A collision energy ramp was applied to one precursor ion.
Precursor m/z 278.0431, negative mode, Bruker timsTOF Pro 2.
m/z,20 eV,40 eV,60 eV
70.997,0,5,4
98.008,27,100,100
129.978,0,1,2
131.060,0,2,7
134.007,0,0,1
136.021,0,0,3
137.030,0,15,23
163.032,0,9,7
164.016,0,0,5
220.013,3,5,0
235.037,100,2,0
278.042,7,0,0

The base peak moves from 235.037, C11H11N2S2-, at the lowest energy to 98.008, C4H4NS-, at the highest.
- How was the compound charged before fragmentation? [M-H]-
- Based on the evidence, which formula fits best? C12H13N3OS2
- Elucidated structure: Cc1csc(Sc2ccc(NC(N)=O)c(C)c2)n1
